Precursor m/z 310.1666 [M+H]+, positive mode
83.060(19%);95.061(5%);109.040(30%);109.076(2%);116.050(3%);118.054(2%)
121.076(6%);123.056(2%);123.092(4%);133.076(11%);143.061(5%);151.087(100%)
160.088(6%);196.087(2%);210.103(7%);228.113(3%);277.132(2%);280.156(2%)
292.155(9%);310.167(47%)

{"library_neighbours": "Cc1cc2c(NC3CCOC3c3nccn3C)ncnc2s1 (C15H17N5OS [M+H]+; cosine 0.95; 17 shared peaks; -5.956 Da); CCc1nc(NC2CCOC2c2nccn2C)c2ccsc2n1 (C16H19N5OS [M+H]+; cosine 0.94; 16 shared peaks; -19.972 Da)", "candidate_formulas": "C17H19N5O (+1.2 ppm), C17H27NS2 (+2.7 ppm), C16H24ClN3O (-4.7 ppm), C14H23N5OS (-9.7 ppm); 21 CHNOPSFCl formulas within 10 ppm", "formula": "C17H19N5O", "smiles": "n1cnc2c(C)cccc2c1NC1CCOC1c1nccn1C", "instrument": "Bruker timsTOF Pro 2", "collision_energy": "20/40/60 eV combined", "ccs": "172.5"}
